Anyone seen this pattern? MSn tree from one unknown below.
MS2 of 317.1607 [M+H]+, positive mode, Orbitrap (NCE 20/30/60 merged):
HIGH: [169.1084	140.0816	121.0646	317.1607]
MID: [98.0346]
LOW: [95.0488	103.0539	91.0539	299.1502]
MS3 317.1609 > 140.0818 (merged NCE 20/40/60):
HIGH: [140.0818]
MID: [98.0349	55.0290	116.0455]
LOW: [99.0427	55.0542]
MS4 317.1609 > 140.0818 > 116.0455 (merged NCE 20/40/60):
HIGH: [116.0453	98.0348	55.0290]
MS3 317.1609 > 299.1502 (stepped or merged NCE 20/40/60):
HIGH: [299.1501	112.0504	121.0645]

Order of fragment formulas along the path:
C16H21N4O3+ -(C10H11NO2)-> C6H10N3O+
C16H21N4O3+ -(H2O)-> C16H19N4O2+
Provide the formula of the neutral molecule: C16H20N4O3. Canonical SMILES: [nH]1nc(C2CCCN(C(=O)Cc3ccc(C)c(O)c3)C2)[nH]c1=O.
